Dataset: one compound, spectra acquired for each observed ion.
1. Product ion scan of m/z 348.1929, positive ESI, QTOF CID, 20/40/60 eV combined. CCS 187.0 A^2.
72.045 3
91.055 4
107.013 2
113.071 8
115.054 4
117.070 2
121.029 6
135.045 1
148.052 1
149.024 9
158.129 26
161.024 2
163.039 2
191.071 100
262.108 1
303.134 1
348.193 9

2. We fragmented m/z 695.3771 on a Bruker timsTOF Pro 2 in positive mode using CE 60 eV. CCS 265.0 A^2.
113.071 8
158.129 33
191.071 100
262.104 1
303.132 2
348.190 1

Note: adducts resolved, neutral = 347.1856 from 348.1929 as [M+H]+, 347.1849 from 695.3771 as [2M+H]+.
formula	C18H25N3O4
fragments	from the [2M+H]+ precursor, 191.071 C11H11O3+, 158.129 C7H16N3O+, 113.071 C5H9N2O+
smiles	N(C)(C)C(=O)N1CCN(C(=O)c2ccc3c(c2O)OC(C)(C)C3)CC1
